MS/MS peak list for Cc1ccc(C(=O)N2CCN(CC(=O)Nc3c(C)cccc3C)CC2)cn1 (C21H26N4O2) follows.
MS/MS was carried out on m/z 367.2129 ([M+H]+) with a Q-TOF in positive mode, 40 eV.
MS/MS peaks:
mz  Rel. Int.  Ion
92.050  212  C6H6N+
97.076  23  C5H9N2+
98.084  29  C5H10N2+
99.092  119  C5H11N2+
120.045  1000  C7H6NO+
122.061  34  C7H8NO+
163.087  185  C9H11N2O+
189.103  74  C11H13N2O+
218.129  310  C12H16N3O+
CCS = 198.7
